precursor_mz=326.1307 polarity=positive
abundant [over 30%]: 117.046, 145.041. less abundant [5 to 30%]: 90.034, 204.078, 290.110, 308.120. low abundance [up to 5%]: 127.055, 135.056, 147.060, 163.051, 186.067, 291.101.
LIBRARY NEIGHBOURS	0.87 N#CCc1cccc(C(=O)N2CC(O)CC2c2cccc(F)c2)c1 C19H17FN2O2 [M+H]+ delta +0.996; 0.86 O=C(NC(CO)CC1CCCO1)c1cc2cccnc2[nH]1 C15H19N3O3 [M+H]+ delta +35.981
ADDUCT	[M+H]+
CANDIDATE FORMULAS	C18H16FN3O2 (+2.4 ppm), C13H25ClNO4P (+7.5 ppm), C16H24NO2PS (-9.6 ppm); 46 CHNOPSFCl formulas within 10 ppm
FORMULA	C18H16FN3O2
PRECURSOR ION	C18H17FN3O2+
FRAGMENTS	308.120 C18H15FN3O+; 290.110 C18H13FN3+; 204.078 C10H10N3O2+
GROUPS	amide, alcohol, benzene ring, pyrrolidine, imidazole, aryl fluoride
SMILES	O=C(c1cccc2[nH]cnc12)N1CC(O)CC1c1ccc(F)cc1
INSTRUMENT	Bruker timsTOF Pro 2
COLLISION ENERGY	stepped 20/40/60 eV
CCS	174.4
